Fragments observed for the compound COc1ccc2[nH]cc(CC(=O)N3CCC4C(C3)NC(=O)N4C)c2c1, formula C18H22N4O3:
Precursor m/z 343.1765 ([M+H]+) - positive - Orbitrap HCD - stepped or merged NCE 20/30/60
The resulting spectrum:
30-100% at m/z 160.0756, 156.1130.
5-30% at m/z 188.0705, 343.1763, 145.0523, 82.0650.
0-5% at m/z 125.0709, 117.0573, 70.0650.
